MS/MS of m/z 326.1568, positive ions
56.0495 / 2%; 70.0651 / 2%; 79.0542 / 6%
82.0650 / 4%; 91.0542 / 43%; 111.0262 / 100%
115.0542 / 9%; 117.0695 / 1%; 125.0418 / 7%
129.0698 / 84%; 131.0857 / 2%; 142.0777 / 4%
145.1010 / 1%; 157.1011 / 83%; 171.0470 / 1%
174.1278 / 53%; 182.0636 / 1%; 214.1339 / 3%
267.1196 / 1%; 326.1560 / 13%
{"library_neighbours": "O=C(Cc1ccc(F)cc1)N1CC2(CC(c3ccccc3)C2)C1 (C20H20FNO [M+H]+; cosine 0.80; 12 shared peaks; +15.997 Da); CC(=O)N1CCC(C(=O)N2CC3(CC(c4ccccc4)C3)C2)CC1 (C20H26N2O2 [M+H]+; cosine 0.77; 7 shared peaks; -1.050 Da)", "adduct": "[M+H]+", "formula": "C20H23NOS", "fragments": "174.1278 C12H16N+, 157.1011 C12H13+, 129.0698 C10H9+, 125.0418 C7H9S+, 115.0542 C9H7+, 111.0262 C6H7S+, 91.0542 C7H7+, 79.0542 C6H7+", "smiles": "Cc1ccsc1CCC(=O)N1CC2(CC(c3ccccc3)C2)C1", "instrument": "Orbitrap ID-X", "collision_energy": "NCE 30%"}
